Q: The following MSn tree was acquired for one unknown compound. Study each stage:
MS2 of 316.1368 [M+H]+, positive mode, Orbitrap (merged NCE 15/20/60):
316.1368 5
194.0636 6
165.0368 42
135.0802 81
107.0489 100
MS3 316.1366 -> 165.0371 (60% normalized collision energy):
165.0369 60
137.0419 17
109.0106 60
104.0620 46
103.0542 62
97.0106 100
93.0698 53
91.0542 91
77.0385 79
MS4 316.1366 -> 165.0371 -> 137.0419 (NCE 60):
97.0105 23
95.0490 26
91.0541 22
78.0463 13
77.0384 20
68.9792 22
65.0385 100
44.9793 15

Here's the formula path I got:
C18H22NO2S+ -(C9H13NO)-> C9H9OS+ -(CO)-> C8H9S+
Formula	C18H21NO2S
Smiles	CCOc1ccc(CNC(=O)c2cc3c(s2)CCCC3)cc1
